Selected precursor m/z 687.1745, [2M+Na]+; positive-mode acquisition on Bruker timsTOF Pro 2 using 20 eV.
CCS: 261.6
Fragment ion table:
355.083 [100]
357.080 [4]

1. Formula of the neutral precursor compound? C17H17ClN2O3
